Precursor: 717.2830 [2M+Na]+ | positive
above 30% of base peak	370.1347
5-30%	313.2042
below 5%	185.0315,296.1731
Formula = C15H20F3N3O3
Instrument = Bruker timsTOF Pro 2
Collision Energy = 60 eV
Ccs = 264.9
